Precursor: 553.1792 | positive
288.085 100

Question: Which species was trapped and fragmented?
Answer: [2M+Na]+
Question: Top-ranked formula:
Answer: C13H15NO5
Question: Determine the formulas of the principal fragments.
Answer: 288.085 C13H15NNaO5+
Question: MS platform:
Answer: Bruker timsTOF Pro 2
Question: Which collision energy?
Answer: 40 eV
Question: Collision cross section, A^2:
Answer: 226.8
